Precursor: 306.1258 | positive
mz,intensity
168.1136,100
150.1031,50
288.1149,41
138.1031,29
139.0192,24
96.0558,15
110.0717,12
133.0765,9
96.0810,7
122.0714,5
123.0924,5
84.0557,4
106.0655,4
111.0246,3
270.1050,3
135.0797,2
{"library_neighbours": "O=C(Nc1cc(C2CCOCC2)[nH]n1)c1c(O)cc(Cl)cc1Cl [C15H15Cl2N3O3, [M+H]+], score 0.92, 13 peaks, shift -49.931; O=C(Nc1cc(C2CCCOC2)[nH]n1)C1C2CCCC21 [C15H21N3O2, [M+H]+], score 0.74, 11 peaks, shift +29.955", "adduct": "[M+H]+", "formula": "C15H16FN3O3", "fragments": "288.1149 C15H15FN3O2+, 168.1136 C8H14N3O+, 150.1031 C8H12N3+", "groups": "amide, phenol, benzene ring, pyrazole, aryl fluoride", "smiles": "c1(C(=O)Nc2cc(C3CCOCC3)[nH]n2)cc(F)ccc1O", "instrument": "Bruker timsTOF Pro 2", "collision_energy": "40 eV", "ccs": "172.2"}
